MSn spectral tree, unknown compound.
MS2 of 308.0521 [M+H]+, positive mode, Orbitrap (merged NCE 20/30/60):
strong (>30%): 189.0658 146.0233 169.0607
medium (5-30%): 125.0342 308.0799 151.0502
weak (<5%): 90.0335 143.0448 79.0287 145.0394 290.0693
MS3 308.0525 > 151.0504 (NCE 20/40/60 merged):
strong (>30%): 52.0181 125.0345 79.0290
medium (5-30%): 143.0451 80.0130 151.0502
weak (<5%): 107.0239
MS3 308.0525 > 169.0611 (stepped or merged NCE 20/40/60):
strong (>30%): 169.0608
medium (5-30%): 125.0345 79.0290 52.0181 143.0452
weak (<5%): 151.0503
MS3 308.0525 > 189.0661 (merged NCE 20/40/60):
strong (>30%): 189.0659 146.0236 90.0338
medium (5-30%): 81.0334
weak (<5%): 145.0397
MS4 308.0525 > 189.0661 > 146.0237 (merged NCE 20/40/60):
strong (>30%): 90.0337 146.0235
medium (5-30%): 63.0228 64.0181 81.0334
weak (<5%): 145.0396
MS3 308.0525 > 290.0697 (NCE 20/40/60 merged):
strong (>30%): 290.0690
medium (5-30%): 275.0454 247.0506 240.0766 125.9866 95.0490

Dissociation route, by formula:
C13H14N3O2S2+ -(C3H5NS2)-> C10H9N2O2+ -(C2H5N)-> C8H4NO2+
- State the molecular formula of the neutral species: C13H13N3O2S2
- Candidate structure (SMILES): O=c1[nH]c2ccccc2c(=O)n1CCSC1=NCCS1
